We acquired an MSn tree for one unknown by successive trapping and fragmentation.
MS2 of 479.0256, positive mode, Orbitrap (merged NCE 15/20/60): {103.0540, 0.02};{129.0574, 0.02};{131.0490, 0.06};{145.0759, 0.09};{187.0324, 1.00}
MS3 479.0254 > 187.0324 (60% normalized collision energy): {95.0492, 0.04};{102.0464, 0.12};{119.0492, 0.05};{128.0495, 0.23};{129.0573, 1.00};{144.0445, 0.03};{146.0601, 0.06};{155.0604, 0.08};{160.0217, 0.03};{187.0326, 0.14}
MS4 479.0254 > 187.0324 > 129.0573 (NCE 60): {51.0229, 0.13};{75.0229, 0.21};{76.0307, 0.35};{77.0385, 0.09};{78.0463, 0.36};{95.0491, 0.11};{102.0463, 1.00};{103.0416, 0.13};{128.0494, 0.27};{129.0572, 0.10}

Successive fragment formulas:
C21H18Cl3N4OS+ -(C11H11Cl3N2O)-> C10H7N2S+ -(CNS)-> C9H7N+
{"adduct": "[M+H]+", "formula": "C21H17Cl3N4OS", "smiles": "c1ccc(NC(=S)NC(NC(=O)C=Cc2ccccc2)C(Cl)(Cl)Cl)c2ncccc12", "name": "salubrinal"}
